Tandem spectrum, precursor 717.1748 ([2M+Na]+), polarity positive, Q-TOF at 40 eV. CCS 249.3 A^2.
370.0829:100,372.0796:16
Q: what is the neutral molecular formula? C18H18ClNO4
